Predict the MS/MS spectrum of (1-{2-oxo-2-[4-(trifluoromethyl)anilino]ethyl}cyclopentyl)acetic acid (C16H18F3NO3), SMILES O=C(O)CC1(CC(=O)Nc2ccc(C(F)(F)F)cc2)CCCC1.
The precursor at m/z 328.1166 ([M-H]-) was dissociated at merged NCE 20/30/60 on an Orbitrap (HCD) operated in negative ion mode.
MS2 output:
Strong (above 30% of base peak) | 328.1147	284.1247	160.0366
Medium (5-30%) | 167.0700	123.0806
Weak (below 5%) | 200.0308	138.0349
